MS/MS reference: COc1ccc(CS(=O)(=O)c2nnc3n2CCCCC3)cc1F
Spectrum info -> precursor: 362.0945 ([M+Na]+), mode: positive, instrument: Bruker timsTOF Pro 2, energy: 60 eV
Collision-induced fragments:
77.0382:0.107
83.0287:0.032
91.0563:0.030
96.0373:0.051
105.0342:0.160
109.0445:0.068
124.0331:0.041
139.0559:1.000
Collision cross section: 181.9
